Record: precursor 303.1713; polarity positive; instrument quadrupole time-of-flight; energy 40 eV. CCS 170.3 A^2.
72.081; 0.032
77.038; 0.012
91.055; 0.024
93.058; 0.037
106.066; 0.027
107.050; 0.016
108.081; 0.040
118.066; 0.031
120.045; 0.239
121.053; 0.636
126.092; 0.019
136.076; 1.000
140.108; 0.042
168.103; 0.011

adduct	[M+H]+
formula	C17H22N2O3
fragments	140.108 C8H14NO+; 136.076 C8H10NO+; 121.053 C7H7NO+; 120.045 C7H6NO+; 118.066 C8H8N+; 108.081 C7H10N+; 93.058 C6H7N+; 72.081 C4H10N+
smiles	COc1ccccc1N1CC(C(=O)N(C)C2CC2)CCC1=O
